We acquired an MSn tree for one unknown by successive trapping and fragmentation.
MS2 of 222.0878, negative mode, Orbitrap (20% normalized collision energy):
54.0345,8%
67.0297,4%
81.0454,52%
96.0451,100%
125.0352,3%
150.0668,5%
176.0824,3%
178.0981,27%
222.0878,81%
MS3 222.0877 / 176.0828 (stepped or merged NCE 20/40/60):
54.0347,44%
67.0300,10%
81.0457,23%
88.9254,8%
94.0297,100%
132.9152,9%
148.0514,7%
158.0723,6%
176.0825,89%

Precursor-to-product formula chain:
C10H12N3O3-, minus CH2O2 gives C9H10N3O-
adduct	[M-H]-
formula	C10H13N3O3
smiles	Cn1nccc1C(=O)N1CCCC1C(=O)O
